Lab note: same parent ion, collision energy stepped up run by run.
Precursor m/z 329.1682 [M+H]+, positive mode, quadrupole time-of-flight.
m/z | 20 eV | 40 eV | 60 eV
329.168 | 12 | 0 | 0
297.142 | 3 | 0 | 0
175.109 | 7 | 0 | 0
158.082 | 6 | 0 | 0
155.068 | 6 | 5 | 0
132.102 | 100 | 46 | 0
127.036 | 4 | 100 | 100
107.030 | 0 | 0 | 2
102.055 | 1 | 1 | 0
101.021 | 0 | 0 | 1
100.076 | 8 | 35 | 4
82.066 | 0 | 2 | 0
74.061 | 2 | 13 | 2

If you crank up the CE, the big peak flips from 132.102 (C6H14NO2+) to 127.036 (C7H5F2+).
Q: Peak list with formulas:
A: 132.102 C6H14NO2+, 127.036 C7H5F2+, 100.076 C5H10NO+, 74.061 C3H8NO+
Q: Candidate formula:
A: C16H22F2N2O3
Q: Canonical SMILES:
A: CCC(NC(=O)N1CCOC(COC)C1)c1ccc(F)cc1F
